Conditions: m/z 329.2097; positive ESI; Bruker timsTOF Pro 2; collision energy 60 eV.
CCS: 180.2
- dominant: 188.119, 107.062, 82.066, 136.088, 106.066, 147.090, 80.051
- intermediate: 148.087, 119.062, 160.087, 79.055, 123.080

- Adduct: [M+H]+
- Ion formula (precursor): C17H25N6O+
- Formula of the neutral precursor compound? C17H24N6O
- What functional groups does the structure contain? methoxy, aniline nitrogen, piperidine, pyrimidine
- Which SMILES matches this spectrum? COCc1nc(C)cc(N2CCC(c3nncn3C3CC3)CC2)n1
- Compound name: 4-[4-(4-cyclopropyl-4H-1,2,4-triazol-3-yl)piperidin-1-yl]-2-(methoxymethyl)-6-methylpyrimidine
